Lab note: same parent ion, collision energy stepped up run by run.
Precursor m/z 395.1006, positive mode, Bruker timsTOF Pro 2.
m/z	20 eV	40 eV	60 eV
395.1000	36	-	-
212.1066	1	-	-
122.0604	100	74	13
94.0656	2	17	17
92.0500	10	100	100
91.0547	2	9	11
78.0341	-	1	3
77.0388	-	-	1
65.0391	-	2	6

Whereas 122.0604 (C7H8NO+) is the most intense fragment under gentle conditions, 92.0500 (C6H6N+) prevails under harsh ones.
ADDUCT	[M+H]+
FRAGMENTS	122.0604 C7H8NO+; 94.0656 C6H8N+; 92.0500 C6H6N+; 91.0547 C7H7+
FORMULA	C20H18N4OS2
SMILES	c1(OC)ncccc1CSc1nnc(-c2cccs2)n1Cc1ccccc1
